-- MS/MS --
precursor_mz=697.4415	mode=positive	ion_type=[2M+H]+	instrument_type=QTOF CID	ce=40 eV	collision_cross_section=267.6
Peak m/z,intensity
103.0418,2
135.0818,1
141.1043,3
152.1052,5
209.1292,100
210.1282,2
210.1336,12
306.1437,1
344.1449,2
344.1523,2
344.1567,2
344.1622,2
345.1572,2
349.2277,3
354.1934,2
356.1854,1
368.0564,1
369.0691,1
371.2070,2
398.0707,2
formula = C18H28N4O3
fragments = 209.1292 C11H17N2O2+; 152.1052 C9H14NO+
name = 2-{[(4-aminocyclohexyl)carbamoyl]amino}-N-[2-(2-methoxyphenyl)ethyl]acetamide
smiles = COc1ccccc1CCNC(=O)CNC(=O)NC1CCC(N)CC1
